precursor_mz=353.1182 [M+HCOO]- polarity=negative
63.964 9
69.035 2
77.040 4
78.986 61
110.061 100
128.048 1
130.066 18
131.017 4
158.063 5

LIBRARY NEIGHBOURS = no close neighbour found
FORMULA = C15H20N2O3S
SMILES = CC1CS(=O)(=O)CC1NC(=O)NC1CC1c1ccccc1
NAME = 1-[(3S,4R)-4-methyl-1,1-dioxo-1lambda6-thiolan-3-yl]-3-[(1R,2S)-2-phenylcyclopropyl]urea
INSTRUMENT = Bruker timsTOF Pro 2
COLLISION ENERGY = 60 eV
CCS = 187.2
